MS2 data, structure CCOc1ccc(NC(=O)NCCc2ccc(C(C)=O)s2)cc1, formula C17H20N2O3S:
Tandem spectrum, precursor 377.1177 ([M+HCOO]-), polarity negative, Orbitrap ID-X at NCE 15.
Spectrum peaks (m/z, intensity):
41.9980 (241), 44.9976 (999), 179.0816 (495), 331.1111 (79), 377.1168 (25)
